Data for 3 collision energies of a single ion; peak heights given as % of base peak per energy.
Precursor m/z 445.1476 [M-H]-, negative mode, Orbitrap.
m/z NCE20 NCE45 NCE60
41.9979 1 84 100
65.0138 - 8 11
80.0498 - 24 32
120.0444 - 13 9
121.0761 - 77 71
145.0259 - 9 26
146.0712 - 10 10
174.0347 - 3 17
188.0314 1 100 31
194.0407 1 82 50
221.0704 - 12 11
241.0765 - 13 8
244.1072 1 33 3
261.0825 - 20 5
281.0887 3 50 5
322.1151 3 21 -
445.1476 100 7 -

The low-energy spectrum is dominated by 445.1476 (C22H20F3N4O3-), the high-energy spectrum by 41.9979 (CNO-).
fragments: 146.0712 C8H8N3-; 145.0259 C7H4F3-; 121.0761 C7H9N2-; 120.0444 C7H6NO-; 80.0498 C5H6N-; 65.0138 C3HN2-; 41.9979 CNO-
formula: C22H21F3N4O3
smiles: O=C(NCc1ccco1)c1cc(C2CCN(C(=O)c3cccc(C(F)(F)F)c3)CC2)[nH]n1
